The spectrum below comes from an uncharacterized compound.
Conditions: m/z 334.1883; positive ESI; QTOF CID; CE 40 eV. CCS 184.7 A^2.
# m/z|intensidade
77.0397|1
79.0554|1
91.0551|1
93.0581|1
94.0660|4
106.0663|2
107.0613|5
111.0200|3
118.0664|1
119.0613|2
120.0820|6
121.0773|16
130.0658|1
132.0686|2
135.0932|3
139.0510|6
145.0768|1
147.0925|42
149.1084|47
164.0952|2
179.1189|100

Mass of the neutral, [M+H]+ basis: 334.1883 - 1.0073 = 333.1810 Da
We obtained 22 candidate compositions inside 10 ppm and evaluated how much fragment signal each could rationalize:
C16H23N5O3 +2.8 ppm, 99%
C14H20FN9 -4.6 ppm, 97%
C10H24N9O2P +5.9 ppm, 98%
C11H21F2N9O -8.1 ppm, 98%
C21H23N3O -9.3 ppm, 96%
Fragment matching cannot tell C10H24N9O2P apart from C16H23N5O3; the correct formula is C16H23N5O3 (+2.8 ppm, RDBE 8).
Interpretation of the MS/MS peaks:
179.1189 C10H15N2O+, loss of C6H9N3O2
149.1084 C9H13N2+, loss of C7H11N3O3
147.0925 C9H11N2+, loss of C7H13N3O3
139.0510 C6H7N2O2+, loss of C10H17N3O
121.0773 C7H9N2+, loss of C9H15N3O3
120.0820 C8H10N+, loss of C8H14N4O3
107.0613 C6H7N2+, loss of C10H17N3O3
Bond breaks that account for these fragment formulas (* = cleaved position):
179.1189 *C1CCCc2cnn(CCOC)c21
149.1084 *CCn1ncc2c1C(*)CCC2
147.0925 *CCn1ncc2c1C(*)CCC2
139.0510 *C(=O)c1cc(OCC)[nH]n1
Assigned: 5-ethoxy-N-[1-(2-methoxyethyl)-4,5,6,7-tetrahydro-1H-indazol-7-yl]-1H-pyrazole-3-carboxamide / C16H23N5O3 / CCOc1cc(C(=O)NC2CCCc3cnn(CCOC)c32)n[nH]1
Other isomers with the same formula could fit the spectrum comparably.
